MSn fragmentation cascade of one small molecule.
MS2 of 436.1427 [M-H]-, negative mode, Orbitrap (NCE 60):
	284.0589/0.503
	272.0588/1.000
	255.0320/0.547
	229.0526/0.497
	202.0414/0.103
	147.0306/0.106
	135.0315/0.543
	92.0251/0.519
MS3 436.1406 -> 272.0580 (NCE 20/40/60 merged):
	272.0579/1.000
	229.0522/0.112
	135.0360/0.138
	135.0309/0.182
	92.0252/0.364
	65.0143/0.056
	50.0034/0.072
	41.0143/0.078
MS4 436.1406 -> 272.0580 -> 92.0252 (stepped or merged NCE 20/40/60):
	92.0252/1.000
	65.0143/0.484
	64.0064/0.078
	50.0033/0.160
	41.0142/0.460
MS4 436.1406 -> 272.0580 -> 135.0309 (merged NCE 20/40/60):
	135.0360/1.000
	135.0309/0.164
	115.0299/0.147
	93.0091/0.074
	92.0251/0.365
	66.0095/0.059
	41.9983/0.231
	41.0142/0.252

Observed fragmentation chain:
C22H19FN5O4- -(C7H13FO3)-> C15H6N5O- -(C10H3N)-> C5H3N4O-
Formula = C22H20FN5O4
Smiles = c1(CCNc2ncc3c(=O)n(-c4cccc(F)c4)c(=O)[nH]c3n2)ccc(OC)c(OC)c1
